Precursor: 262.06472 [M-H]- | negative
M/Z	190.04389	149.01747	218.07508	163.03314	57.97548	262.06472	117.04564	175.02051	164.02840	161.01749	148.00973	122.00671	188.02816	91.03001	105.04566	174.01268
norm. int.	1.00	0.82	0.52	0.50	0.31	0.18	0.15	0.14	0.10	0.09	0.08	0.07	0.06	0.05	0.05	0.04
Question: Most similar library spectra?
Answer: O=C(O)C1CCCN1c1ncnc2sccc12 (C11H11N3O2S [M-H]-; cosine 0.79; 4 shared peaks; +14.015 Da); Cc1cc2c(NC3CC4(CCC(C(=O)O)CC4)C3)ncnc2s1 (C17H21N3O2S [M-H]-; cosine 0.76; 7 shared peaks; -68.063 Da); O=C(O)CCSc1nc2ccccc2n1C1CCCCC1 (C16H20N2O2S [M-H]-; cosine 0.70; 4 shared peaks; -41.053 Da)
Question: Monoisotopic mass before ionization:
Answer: 263.0728
Question: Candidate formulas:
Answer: C9H11F2N3O4 (+0.9 ppm), C9H17ClF3NS (-0.9 ppm), C5H16ClFN5O2P (+2.2 ppm), C12H13N3O2S (-3.2 ppm); 13 CHNOPSFCl formulas within 5 ppm
Question: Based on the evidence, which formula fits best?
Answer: C12H13N3O2S
Question: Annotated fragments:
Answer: 218.07508 C11H12N3S-, 190.04389 C9H8N3S-, 149.01747 C7H5N2S-
Question: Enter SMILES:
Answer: Cc1cc2c(N3CCCC3C(=O)O)ncnc2s1
Question: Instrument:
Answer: Orbitrap ID-X, MSn scans merged into one pseudo-MS2
Question: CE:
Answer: NCE 20/30/40/60 merged
